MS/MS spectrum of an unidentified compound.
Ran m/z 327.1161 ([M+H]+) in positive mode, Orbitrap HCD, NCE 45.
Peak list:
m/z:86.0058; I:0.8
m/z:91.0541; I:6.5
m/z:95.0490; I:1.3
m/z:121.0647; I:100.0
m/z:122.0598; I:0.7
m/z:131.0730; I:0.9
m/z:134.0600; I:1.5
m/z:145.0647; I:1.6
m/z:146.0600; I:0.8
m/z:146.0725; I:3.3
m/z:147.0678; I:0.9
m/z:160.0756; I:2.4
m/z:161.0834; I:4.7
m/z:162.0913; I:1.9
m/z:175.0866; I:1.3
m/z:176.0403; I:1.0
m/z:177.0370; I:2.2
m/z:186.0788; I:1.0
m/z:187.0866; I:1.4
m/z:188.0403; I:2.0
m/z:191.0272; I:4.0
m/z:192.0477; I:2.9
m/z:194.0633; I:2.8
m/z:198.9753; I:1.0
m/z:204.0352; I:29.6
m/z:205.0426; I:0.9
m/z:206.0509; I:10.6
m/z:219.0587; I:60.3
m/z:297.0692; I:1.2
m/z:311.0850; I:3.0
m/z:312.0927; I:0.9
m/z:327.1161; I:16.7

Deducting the [M+H]+ adduct from the precursor gives 327.1161 - 1.0073 = 326.1088 Da.
Mass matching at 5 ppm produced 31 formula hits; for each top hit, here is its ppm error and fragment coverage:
C18H18N2O2S -0.2 ppm, 100%
C10H14N8O5 +0.3 ppm, 98%
C8H16F2N8O2S +1.0 ppm, 100%
Coverage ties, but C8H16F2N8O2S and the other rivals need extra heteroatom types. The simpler C18H18N2O2S is right (-0.2 ppm; RDBE 11).
Taking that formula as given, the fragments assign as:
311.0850 C17H15N2O2S+, loss of CH4
219.0587 C11H11N2OS+, loss of C7H8O
206.0509 C10H10N2OS+, loss of C8H9O
204.0352 C10H8N2OS+, loss of C8H11O
191.0272 C9H7N2OS+, loss of C9H12O
121.0647 C8H9O+, loss of C10H10N2OS
91.0541 C7H7+, loss of C11H12N2O2S; benzyl/tropylium
Match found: C18H18N2O2S / COc1ccc(Nc2nc(Cc3cccc(OC)c3)cs2)cc1
